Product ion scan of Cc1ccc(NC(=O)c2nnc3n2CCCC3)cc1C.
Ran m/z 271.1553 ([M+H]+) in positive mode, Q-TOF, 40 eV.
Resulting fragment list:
strong (>30%): 124.087 [C6H10N3+]
medium (5-30%): 82.040 [C3H4N3+] 96.056 [C4H6N3+] 83.048 271.156 [C15H19N4O+] 82.066 150.067 [C7H8N3O+]
weak (<5%): 120.081 [C8H10N+] 109.064 148.076 [C9H10NO+] 105.070 [C8H9+]
CCS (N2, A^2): 171.4
